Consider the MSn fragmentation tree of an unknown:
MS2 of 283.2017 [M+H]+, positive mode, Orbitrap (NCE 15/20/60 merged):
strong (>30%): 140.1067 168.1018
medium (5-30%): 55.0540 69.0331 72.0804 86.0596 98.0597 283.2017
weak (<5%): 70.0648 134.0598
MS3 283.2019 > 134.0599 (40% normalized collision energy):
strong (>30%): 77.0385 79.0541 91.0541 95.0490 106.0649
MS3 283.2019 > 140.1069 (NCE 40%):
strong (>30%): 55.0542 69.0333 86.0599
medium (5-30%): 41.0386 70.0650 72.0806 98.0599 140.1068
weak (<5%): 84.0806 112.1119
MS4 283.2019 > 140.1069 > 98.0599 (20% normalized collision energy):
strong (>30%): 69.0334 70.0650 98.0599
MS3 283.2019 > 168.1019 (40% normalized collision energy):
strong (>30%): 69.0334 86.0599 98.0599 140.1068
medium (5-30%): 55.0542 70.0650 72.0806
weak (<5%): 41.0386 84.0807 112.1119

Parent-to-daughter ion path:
C15H27N2O3+ -(C7H19NO2)-> C8H8NO+
C15H27N2O3+ -(C7H13NO2)-> C8H14NO+ -(C3H6)-> C5H8NO+
C15H27N2O3+ -(C6H13NO)-> C9H14NO2+
Question: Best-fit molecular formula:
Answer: C15H26N2O3
Question: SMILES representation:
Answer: C1CC(=O)N(C(C(=O)NC2CCC(O)CC2)C(C)C)C1
